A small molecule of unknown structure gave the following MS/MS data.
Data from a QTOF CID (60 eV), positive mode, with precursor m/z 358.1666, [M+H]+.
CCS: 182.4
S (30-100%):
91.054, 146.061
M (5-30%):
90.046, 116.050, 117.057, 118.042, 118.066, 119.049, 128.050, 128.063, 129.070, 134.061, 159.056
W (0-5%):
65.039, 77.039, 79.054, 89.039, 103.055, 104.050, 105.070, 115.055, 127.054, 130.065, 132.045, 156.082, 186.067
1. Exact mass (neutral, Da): 357.1590
2. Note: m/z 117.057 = C8H7N+
3. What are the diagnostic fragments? 91.054 = benzyl/tropylium
4. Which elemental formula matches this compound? C21H19N5O
5. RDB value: 15
6. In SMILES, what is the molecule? N#CC1CN(C(=O)c2ccccc2Cn2cncn2)CC1c1ccccc1
